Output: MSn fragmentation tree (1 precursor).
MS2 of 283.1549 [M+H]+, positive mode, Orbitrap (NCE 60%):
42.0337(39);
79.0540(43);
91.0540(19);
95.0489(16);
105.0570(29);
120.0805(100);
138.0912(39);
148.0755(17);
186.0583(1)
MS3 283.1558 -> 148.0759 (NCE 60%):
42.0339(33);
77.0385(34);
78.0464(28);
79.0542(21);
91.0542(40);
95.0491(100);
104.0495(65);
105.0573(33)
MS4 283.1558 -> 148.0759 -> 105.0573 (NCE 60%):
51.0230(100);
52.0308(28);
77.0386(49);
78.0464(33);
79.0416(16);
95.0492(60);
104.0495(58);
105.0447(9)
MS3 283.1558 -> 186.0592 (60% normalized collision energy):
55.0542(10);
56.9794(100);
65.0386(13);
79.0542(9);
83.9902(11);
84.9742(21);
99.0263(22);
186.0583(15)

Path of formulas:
C16H19N4O+ -(C7H9N3)-> C9H10NO+ -(C2H3O)-> C7H7N+
{"formula": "C16H18N4O", "smiles": "CN(C)c1cccc(C(=O)Nc2nccnc2C2CC2)c1"}
